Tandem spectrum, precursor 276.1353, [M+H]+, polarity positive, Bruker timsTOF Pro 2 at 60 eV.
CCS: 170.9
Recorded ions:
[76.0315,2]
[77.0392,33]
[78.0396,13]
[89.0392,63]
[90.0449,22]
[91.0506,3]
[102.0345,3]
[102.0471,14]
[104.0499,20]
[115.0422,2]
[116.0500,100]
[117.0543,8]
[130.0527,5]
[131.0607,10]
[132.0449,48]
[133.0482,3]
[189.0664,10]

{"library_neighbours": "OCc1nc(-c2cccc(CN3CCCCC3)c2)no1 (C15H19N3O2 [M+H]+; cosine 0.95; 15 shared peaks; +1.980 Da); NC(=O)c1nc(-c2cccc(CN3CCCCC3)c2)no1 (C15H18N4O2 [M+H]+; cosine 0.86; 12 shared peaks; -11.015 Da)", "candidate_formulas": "C11H18FN3O4 (-0.4 ppm), C12H22NO4P (-2.3 ppm), C14H17N3O3 (+3.8 ppm), C9H18ClN7O (+6.9 ppm), C9H15F2N7O (-9.4 ppm); 17 CHNOPSFCl formulas within 10 ppm", "formula": "C14H17N3O3", "fragments": "116.0500 C8H6N+; 104.0499 C7H6N+; 102.0471 C8H6+; 89.0392 C7H5+; 77.0392 C6H5+", "diagnostic_ions": "77.0392 = phenyl", "smiles": "OCc1nc(-c2cccc(CN3CCOCC3)c2)no1"}
